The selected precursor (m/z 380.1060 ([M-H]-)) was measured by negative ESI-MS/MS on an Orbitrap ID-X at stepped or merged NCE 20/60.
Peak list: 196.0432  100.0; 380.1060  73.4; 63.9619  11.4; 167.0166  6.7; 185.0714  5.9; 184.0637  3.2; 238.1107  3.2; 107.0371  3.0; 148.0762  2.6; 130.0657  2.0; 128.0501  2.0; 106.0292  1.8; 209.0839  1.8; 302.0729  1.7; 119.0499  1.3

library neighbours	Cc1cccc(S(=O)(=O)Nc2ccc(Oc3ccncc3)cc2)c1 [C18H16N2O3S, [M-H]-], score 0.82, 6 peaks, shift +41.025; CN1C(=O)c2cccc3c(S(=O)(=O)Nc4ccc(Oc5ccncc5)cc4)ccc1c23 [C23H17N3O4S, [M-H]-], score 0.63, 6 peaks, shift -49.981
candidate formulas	C13H22ClFN5O3P (0.0 ppm), C15H19F4N3O2S (-0.4 ppm), C10H20ClF4N7S (+1.9 ppm), C19H21ClFNO4 (-2.7 ppm), C20H19N3O3S (-3.8 ppm); 66 CHNOPSFCl formulas within 5 ppm
formula	C20H19N3O3S
smiles	O=S(=O)(Nc1ccc(Oc2cccnc2)cc1)c1ccc2c(c1)CNCC2
